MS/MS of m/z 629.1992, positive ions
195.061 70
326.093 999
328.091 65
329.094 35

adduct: [2M+Na]+
formula: C15H17N3O2S
fragments: 326.093 C15H17N3NaO2S+
instrument: Bruker timsTOF Pro 2
collision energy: 40 eV
ccs: 250.9
